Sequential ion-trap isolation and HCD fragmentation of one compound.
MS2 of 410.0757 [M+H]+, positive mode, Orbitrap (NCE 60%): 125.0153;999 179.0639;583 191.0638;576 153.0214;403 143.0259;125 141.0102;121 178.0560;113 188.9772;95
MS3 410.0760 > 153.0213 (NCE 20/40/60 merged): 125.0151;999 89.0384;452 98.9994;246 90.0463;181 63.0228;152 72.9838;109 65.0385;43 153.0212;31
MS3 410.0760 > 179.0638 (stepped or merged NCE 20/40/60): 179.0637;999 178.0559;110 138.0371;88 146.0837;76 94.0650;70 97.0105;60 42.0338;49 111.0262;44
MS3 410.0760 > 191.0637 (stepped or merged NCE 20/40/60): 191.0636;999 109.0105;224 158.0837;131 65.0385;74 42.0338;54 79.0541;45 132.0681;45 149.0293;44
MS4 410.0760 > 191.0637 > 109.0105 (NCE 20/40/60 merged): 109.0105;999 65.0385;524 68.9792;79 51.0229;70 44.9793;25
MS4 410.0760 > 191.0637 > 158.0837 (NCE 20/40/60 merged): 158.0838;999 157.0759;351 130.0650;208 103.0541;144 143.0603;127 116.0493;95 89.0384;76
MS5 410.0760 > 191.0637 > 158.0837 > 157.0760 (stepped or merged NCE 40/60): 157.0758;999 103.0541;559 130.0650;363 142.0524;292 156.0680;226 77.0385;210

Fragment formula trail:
C18H21ClN3O2S2+ -(C9H10ClNO2S)-> C9H11N2S+
C18H21ClN3O2S2+ -(C8H10ClNO2S)-> C10H11N2S+ -(C4H6N2)-> C6H5S+
C18H21ClN3O2S2+ -(C8H10ClNO2S)-> C10H11N2S+ -(HS)-> C10H10N2+ -(H)-> C10H9N2+
Question: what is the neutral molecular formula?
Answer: C18H20ClN3O2S2
Question: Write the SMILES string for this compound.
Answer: Cc1nn(CCNS(=O)(=O)c2cccc(Cl)c2C)c(C)c1-c1ccsc1
